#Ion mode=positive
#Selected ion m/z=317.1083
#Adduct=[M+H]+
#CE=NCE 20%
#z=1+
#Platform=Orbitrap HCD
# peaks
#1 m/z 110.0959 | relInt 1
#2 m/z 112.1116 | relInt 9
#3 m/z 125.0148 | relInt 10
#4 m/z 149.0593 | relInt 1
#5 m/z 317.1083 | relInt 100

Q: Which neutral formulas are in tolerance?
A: C14H21ClN2O2S (-0.6 ppm), C12H15ClF2N6 (-1.4 ppm), C9H22Cl2N6S (+2.1 ppm), C13H10F2N8 (+4.3 ppm); 32 CHNOPSFCl formulas within 5 ppm
Q: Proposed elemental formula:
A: C14H21ClN2O2S
Q: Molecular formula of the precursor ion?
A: C14H22ClN2O2S+
Q: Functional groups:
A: tertiary amine, sulfonamide, benzene ring, piperidine, aryl chloride
Q: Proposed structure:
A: CN1CCC(CNS(=O)(=O)Cc2ccccc2Cl)CC1
